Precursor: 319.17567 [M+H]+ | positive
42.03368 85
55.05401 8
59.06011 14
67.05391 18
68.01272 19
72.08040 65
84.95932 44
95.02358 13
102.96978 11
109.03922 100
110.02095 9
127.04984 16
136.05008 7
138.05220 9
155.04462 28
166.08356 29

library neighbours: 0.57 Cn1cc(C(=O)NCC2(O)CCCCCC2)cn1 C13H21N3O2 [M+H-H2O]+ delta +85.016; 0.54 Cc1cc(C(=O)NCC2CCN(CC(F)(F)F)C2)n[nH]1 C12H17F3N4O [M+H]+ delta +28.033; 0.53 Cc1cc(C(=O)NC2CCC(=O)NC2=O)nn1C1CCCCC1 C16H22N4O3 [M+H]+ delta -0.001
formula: C16H22N4O3
fragments: 109.03922 C5H5N2O+; 72.08040 C4H10N+; 42.03368 C2H4N+
smiles: COc1cc(C(=O)N2CCCC(C(=O)N3CCCC3)C2)ncn1
instrument: Orbitrap ID-X
collision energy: NCE 60%
